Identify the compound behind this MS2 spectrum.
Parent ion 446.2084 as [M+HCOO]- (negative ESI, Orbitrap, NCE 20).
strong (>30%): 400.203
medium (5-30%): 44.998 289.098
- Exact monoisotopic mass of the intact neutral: 401.2103
- Annotate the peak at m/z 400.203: C25H26N3O2-
- Elemental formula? C25H27N3O2
- Rings/DBs: 14
- Propose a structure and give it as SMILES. Cc1nc2ccccc2cc1C(=O)NC1CC2(CCN(C)CC2)Oc2ccccc21
